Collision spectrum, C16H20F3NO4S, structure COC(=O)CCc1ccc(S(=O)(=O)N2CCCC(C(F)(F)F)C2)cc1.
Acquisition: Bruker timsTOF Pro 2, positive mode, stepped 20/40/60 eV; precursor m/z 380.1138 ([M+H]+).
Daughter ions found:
30-100%: 133.065 191.082 227.038 380.115
5-30%: 77.039 79.055 91.055 103.055 105.070 115.055 121.065 152.069 163.076
0-5%: 107.050 120.057 229.035
CCS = 178.0
